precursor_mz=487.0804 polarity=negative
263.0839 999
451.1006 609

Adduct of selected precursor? [M+Cl]-. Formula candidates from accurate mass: C20H25ClN4O2S2 (+0.6 ppm), C17H20N6O7S (-0.9 ppm), C10H14F6N10O4 (+1.4 ppm), C25H16N4O5 (-2.4 ppm); 176 CHNOPSFCl formulas within 5 ppm. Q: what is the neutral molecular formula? C20H25ClN4O2S2. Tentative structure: CCCSc1ncc(Cl)c(C(=O)NC(CCSC)C(=O)Nc2ccc(C)cc2)n1. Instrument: Orbitrap ID-X. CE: NCE 20%.
